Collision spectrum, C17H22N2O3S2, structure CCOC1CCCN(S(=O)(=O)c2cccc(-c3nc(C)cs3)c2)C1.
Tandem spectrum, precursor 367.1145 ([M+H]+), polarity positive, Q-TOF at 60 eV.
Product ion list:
strong (>30%): 174.038 175.046
medium (5-30%): 147.027 159.014 173.030 130.066
weak (<5%): 140.050 141.057
Collision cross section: 177.9
